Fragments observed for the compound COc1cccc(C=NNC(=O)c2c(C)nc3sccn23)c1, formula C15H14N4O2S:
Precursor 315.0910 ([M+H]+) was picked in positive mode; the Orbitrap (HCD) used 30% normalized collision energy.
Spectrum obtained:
mz,intensity,formula
137.016,2,C6H5N2S+
139.032,100,C6H7N2S+
165.011,4,C7H5N2OS+
175.032,4,
180.022,8,C7H6N3OS+
181.030,7,C7H7N3OS+
182.038,18,C7H8N3OS+
315.091,34,C15H15N4O2S+
